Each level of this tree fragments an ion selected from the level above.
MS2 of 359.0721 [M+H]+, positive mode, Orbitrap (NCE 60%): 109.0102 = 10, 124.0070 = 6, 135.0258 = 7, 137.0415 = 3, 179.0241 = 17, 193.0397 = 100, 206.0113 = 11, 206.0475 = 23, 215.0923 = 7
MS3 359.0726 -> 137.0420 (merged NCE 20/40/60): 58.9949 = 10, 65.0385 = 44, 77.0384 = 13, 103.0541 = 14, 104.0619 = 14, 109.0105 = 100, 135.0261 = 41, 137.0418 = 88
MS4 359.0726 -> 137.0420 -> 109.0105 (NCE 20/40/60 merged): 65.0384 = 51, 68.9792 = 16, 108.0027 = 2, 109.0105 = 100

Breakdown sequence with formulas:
C17H16ClN4OS+ -(C9H7ClN4O)-> C8H9S+ -(C2H4)-> C6H5S+
Composition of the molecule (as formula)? C17H15ClN4OS. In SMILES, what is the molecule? O=C(NCCSc1ccccc1)c1cc(-n2cnnc2)ccc1Cl.
